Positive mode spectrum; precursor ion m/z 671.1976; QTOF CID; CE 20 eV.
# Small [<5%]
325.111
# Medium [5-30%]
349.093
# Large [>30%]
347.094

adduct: [2M+Na]+
formula: C17H16N4OS
fragments: 347.094 C17H16N4NaOS+
